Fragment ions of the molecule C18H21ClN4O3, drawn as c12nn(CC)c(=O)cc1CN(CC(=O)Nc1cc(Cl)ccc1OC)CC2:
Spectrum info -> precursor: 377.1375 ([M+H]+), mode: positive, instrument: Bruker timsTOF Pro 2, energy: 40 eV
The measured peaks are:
MZ=135.0921|INT=2 C8H11N2+, MZ=150.0668|INT=13 C7H8N3O+, MZ=151.0745|INT=5, MZ=163.0837|INT=8, MZ=164.0831|INT=6, MZ=178.0979|INT=6 C9H12N3O+, MZ=179.1057|INT=40, MZ=192.1137|INT=100 C10H14N3O+
Ion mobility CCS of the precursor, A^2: 202.0
